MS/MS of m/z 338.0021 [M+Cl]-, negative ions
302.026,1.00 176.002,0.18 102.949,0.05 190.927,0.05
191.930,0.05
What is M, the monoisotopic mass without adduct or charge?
303.0330
Formula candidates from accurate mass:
C9H16F2NO2PS2 (-0.4 ppm), C15H11Cl2N3 (-1.0 ppm), C10H8ClF2N5O2 (-2.5 ppm), C9H9N3O9 (-3.9 ppm); 31 CHNOPSFCl formulas within 5 ppm
Elemental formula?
C15H11Cl2N3
Any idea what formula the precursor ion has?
C15H11Cl3N3-
Main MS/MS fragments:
302.026 C15H10Cl2N3-, 176.002 C8H3ClN3-
Structural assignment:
c1cc(Cl)ccc1CNc1ncnc2ccc(Cl)cc12
Instrument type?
Orbitrap ID-X
Energy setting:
NCE 15/20/60 merged
